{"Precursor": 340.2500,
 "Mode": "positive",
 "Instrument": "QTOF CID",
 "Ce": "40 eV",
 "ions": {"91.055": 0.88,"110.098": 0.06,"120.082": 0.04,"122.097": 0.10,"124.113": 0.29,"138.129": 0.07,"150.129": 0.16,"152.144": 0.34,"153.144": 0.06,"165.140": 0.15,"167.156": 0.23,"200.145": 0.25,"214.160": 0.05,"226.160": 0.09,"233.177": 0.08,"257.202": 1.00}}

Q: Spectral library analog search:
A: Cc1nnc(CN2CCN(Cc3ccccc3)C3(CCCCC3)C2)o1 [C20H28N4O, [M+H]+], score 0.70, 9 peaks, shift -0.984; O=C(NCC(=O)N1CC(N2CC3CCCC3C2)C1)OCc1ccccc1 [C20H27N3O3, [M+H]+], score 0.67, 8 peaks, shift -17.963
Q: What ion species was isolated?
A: [M+H]+
Q: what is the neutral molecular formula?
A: C20H29N5
Q: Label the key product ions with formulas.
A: 257.202 C17H25N2+; 200.145 C14H18N+; 152.144 C10H18N+; 124.113 C8H14N+; 91.055 C7H7+
Q: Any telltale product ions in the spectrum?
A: 91.055 = benzyl/tropylium
Q: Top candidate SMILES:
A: Cn1cnnc1CN1CCC2(CCN(Cc3ccccc3)CC2)CC1
Q: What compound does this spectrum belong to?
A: 3-benzyl-9-[(4-methyl-4H-1,2,4-triazol-3-yl)methyl]-3,9-diazaspiro[5.5]undecane
